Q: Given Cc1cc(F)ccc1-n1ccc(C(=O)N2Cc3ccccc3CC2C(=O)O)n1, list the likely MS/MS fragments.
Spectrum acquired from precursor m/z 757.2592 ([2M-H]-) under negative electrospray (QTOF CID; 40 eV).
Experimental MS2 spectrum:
strong (>30%): 378.126 [C21H17FN3O3-]
medium (5-30%): 175.067 [C10H8FN2-] 334.136 [C20H17FN3O-]
weak (<5%): 148.057
Ion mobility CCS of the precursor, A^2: 260.2
